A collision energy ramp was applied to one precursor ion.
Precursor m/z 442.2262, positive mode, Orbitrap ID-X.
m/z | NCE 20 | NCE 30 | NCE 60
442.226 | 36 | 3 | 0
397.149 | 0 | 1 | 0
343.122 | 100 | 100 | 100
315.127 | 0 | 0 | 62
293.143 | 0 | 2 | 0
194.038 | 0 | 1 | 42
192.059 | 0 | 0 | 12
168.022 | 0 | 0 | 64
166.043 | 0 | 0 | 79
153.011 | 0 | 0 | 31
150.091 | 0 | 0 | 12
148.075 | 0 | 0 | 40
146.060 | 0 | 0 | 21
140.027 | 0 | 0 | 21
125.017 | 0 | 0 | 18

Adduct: [M+H]+
Fragments: 343.122 C17H19N4O2S+, 315.127 C16H19N4OS+, 194.038 C8H8N3OS+, 192.059 C9H10N3S+, 168.022 C6H6N3OS+, 166.043 C7H8N3S+, 153.011 C6H5N2OS+, 150.091 C9H12NO+
Formula: C23H31N5O2S
Smiles: COc1ccccc1N1CCN(c2cc(SCC(=O)NC3CCCCC3)ncn2)CC1
Name: N-CYCLOHEXYL-2-({6-[4-(2-METHOXYPHENYL)PIPERAZIN-1-YL]PYRIMIDIN-4-YL}SULFANYL)ACETAMIDE
